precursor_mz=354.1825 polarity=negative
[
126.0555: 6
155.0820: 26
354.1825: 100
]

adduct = [M-H]-
neutral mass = 355.1896
candidate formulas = C20H25N3O3 (+0.5 ppm), C17H32ClF2NS (-4.0 ppm), C18H30NO4P (-4.1 ppm), C13H22FN9O2 (+4.9 ppm); 22 CHNOPSFCl formulas within 5 ppm
formula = C20H25N3O3
fragments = 155.0820 C7H11N2O2-; 126.0555 C6H8NO2-
smiles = CC1(C(=O)NC2CC(=O)N(C3CC3c3ccccc3)C2)CCC(=O)NC1
instrument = Orbitrap ID-X
collision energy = NCE 20%
